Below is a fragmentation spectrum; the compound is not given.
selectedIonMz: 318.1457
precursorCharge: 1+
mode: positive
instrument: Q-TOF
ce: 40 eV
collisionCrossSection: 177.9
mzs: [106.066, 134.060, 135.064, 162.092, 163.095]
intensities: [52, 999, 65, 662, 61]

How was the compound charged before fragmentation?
[M+H]+
What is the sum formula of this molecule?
C16H19N3O4
Assigned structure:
COCc1cc(C(=O)NC2CCCOC2c2ccncc2)no1
